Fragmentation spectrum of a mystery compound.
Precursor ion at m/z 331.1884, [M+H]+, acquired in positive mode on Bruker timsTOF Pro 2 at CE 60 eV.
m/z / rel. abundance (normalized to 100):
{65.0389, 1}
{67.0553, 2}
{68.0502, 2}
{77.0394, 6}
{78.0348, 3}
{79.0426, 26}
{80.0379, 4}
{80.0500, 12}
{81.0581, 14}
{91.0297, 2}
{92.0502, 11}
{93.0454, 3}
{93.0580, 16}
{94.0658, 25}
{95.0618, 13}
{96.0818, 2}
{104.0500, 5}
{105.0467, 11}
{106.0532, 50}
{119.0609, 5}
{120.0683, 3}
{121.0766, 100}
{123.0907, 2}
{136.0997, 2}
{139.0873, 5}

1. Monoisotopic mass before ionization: 330.1804
2. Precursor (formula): C16H23N6O2+
3. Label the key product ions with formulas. 121.0766 C7H9N2+; 106.0532 C6H6N2+; 79.0426 C5H5N+
4. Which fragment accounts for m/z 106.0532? C6H6N2+
5. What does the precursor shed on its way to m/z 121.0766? C9H14N4O2
6. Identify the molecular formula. C16H22N6O2
7. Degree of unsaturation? 9
8. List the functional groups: amide; alcohol; aniline nitrogen; pyridine; piperidine
9. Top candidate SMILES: n1nccn1CC1(O)CCCN(C(=O)c2cc(N(C)C)ccn2)C1
